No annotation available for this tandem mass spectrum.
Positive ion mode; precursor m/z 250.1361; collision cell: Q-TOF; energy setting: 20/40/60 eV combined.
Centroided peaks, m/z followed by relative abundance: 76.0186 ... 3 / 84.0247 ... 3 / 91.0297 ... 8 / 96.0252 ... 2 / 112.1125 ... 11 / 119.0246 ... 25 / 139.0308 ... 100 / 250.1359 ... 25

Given [M+H]+, one obtains M = 250.1361 - 1.0073 = 249.1288 Da.
How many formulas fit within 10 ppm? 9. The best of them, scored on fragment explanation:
C15H20ClN +1.6 ppm, 80%
C13H16FN3O +4.3 ppm, 100%
C16H15N3 +8.9 ppm, 80%
The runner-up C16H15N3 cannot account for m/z 119.0246, which C13H16FN3O explains as C6H3N2O+.
The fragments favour C13H16FN3O (+4.3 ppm; RDBE 7).
Main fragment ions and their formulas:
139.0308 C6H4FN2O+, loss of C7H13N
119.0246 C6H3N2O+, loss of C7H14FN
112.1125 C7H14N+, loss of C6H3FN2O
These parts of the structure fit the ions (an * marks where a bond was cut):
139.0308 *C(=O)Nc1ccc(F)nc1
119.0246 *C(=O)Nc1ccc(*)nc1
112.1125 *N1CCC2(CCC2)C1
Answer: C13H16FN3O, O=C(Nc1ccc(F)nc1)N1CCC2(CCC2)C1
